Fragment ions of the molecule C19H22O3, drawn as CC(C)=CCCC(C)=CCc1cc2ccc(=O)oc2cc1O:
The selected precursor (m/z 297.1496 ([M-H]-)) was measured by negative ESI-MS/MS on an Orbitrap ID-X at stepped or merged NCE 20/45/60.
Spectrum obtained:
strong (>30%): 297.148
medium (5-30%): 174.032 213.055
weak (<5%): 130.042 173.024 211.040 227.071
